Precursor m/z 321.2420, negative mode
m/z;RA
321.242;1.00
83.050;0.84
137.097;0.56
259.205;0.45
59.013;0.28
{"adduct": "[M-H]-", "formula": "C20H34O3", "precursor_ion": "C20H33O3-", "diagnostic_ions": "59.013 = acetate or sugar cross-ring ion", "class": "Lipids and lipid-like molecules > Prenol lipids > Diterpenoids", "smiles": "C=C1CCC2C(C)(C)CC(O)CC2(C)C1CCC(C)CC(=O)O", "instrument": "Orbitrap ID-X", "collision_energy": "NCE 60%"}
